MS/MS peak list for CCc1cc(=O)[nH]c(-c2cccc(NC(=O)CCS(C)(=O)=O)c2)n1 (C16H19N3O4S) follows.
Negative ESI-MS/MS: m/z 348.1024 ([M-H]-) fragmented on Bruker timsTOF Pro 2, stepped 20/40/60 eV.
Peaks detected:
63.963 8.3 O2S-, 78.986 25.6 CH3O2S-, 132.997 16.5 C4H5O3S-, 171.055 2.2 C10H7N2O-, 213.090 11.8, 214.098 11.2 C12H12N3O-, 225.104 3.5, 226.099 10.8 C13H12N3O-, 240.078 12.6 C13H10N3O2-, 268.110 62.2 C15H14N3O2-, 348.104 100.0 C16H18N3O4S-
